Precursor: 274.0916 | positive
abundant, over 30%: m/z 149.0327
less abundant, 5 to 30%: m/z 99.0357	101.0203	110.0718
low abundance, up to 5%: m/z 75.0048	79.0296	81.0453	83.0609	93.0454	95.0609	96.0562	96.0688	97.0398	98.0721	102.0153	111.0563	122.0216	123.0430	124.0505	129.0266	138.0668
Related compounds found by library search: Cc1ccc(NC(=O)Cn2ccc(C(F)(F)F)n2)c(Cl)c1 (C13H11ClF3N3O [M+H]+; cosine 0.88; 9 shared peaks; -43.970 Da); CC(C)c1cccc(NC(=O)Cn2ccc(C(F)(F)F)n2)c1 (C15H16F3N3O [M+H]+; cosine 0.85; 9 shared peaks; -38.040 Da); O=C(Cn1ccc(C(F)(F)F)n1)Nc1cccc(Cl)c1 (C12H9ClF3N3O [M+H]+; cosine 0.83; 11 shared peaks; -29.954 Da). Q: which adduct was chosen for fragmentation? [M+H]+. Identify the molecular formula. C10H10F3N5O. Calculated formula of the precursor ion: C10H11F3N5O+. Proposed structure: Cn1cc(NC(=O)Cn2ccc(C(F)(F)F)n2)cn1. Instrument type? Bruker timsTOF Pro 2. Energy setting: 40 eV. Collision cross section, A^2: 159.8.
